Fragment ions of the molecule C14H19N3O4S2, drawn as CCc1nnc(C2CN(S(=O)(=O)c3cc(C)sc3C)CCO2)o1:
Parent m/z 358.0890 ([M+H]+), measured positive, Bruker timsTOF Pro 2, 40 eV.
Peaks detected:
174.989 | 54; 152.083 | 6; 127.022 | 39; 125.071 | 8; 111.027 | 100; 99.056 | 8; 77.039 | 13; 67.054 | 8
Collision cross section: 178.1
